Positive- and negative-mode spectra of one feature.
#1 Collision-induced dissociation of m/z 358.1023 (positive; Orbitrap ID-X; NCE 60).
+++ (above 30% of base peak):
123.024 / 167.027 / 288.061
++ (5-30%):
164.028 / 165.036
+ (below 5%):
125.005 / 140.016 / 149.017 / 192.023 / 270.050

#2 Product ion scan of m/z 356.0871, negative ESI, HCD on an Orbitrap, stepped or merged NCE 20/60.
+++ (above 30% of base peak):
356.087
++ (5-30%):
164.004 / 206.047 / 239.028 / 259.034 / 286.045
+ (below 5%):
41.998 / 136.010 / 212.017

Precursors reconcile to 357.0950 from 358.1023 as [M+H]+, 357.0944 from 356.0871 as [M-H]-.
1. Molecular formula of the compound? C18H16FN3O2S
2. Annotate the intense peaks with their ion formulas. from the [M-H]- precursor, 286.045 C14H9FN3OS-, 41.998 CNO-
3. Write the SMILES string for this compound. CCCC(=O)Nc1nc2ccc(NC(=O)c3ccccc3F)cc2s1
